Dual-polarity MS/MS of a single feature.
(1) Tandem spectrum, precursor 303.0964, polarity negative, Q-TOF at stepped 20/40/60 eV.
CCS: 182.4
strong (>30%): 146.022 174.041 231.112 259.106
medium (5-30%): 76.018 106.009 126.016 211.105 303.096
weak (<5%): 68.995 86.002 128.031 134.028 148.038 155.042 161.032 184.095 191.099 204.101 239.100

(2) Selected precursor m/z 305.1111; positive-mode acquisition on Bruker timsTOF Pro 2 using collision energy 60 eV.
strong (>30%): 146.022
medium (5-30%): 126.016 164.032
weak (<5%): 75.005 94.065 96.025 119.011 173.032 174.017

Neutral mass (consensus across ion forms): 304.1037 from 303.0964 as [M-H]-; 304.1038 from 305.1111 as [M+H]+
Molecular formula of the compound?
C13H15F3N2O3
Assign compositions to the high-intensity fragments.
from the [M-H]- precursor, 259.106 C12H14F3N2O-; 231.112 C11H14F3N2-; 174.041 C7H5F3N2-; 146.022 C6H3F3N-; 126.016 C6H2F2N-
What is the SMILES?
CCC(C)C(NC(=O)c1ccc(C(F)(F)F)cn1)C(=O)O
